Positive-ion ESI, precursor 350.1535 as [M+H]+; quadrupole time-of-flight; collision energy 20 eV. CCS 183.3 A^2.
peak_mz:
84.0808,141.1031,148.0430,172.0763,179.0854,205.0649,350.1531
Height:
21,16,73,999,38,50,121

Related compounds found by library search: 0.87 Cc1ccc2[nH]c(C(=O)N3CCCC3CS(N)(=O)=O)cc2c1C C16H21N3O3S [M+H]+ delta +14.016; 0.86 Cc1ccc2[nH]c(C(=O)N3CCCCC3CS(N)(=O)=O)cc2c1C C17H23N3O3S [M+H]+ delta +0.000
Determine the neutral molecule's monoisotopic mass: 349.1460
Molecular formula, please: C17H23N3O3S
Main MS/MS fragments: 172.0763 C11H10NO+; 148.0430 C5H10NO2S+
Identify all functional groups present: amide; sulfonamide; benzene ring; indole; piperidine
Which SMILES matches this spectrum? CNS(=O)(=O)C1CCN(C(=O)c2cc3c(C)cc(C)cc3[nH]2)CC1
